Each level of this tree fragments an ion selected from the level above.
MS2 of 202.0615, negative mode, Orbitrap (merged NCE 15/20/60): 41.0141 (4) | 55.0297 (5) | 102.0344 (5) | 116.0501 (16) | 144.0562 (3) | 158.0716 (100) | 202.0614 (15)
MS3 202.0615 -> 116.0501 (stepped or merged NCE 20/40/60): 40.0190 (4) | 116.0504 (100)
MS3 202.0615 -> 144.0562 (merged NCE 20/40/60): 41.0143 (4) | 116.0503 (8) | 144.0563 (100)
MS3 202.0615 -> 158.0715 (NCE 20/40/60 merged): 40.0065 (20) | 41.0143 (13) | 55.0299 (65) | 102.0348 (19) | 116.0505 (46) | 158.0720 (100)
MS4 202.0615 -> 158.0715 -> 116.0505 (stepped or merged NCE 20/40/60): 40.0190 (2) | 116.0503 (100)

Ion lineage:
C10H8N3O2- -(C2H2O2)-> C8H6N3-
C10H8N3O2- -(CO2)-> C9H8N3- -(CH2N2)-> C8H6N-
1. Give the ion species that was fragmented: [M-H]-
2. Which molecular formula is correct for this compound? C10H9N3O2
3. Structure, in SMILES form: OC(=O)Cn1cnc(-c2ccccc2)n1
